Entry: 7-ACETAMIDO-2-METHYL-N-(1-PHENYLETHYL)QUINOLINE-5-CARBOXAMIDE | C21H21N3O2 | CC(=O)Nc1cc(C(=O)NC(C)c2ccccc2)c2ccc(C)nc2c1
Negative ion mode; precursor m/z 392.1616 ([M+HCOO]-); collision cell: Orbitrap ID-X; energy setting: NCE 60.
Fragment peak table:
157.076 100
199.087 68
44.998 19
304.145 7 C19H18N3O-
